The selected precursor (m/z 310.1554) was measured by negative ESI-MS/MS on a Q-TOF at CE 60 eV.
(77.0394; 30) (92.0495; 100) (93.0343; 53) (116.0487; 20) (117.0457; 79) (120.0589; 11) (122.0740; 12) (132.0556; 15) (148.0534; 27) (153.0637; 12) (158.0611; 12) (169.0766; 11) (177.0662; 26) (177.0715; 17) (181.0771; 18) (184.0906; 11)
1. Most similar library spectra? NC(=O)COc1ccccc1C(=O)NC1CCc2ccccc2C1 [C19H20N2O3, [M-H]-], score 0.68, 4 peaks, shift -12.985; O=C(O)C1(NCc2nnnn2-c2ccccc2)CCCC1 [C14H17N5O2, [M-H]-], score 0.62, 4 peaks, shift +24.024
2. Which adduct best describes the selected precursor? [M-H]-
3. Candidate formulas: C18H21N3O2 (-2.3 ppm), C11H18FN9O (+2.7 ppm), C13H27ClFN3S (+9.2 ppm); 24 CHNOPSFCl formulas within 10 ppm
4. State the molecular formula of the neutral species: C18H21N3O2
5. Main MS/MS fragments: 181.0771 C12H9N2-, 177.0662 C9H9N2O2-, 148.0534 C7H6N3O-, 132.0556 C7H6N3-, 122.0740 C6H8N3-, 93.0343 C6H5O-, 92.0495 C6H6N-, 77.0394 C6H5-
6. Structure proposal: O=C(Nc1cc(C2CC2)nn1-c1ccccc1)C1CCOCC1
